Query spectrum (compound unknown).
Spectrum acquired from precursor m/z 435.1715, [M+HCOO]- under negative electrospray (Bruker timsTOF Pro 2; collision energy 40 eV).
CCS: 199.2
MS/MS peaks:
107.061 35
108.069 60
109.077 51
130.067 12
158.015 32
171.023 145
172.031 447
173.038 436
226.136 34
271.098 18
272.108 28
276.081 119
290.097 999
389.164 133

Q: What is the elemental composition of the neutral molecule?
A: C19H26N4O3S
Q: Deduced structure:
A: Cc1nn(CC(=O)NC(C)(C)C)c(C)c1S(=O)(=O)N1CCc2ccccc21
